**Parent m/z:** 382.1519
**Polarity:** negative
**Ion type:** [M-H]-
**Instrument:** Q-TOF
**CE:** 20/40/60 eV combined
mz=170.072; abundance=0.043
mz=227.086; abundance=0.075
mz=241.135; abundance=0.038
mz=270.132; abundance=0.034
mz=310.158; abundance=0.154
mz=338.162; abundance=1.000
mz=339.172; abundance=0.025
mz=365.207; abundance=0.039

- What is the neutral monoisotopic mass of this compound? 383.1594
- Proposed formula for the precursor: C19H20N5O4-
- Which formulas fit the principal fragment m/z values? 338.162 C18H20N5O2-; 241.135 C15H17N2O-
- Which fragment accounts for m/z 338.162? C18H20N5O2-
- Neutral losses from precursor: CO2 (carbon dioxide) to 338.162
- Give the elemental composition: C19H21N5O4
- Unsaturation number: 12
- What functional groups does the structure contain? carboxylic acid, amide, lactam, benzene ring, piperidine
- In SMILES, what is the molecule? O=C(O)c1cn(C2CCCN(C(=O)c3ccc(N4CCCC4=O)cc3)C2)nn1
